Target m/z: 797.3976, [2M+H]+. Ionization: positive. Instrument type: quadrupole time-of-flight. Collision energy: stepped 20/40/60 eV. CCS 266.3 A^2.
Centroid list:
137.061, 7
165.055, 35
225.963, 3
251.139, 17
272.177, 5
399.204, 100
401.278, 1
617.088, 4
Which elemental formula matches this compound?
C21H26N4O4
Identify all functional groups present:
amide, methoxy, benzene ring, piperazine, pyrazole
Q: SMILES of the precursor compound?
COc1ccc(C(=O)N2CCN(C(=O)C3CCc4[nH]ncc4C3)CC2)cc1OC
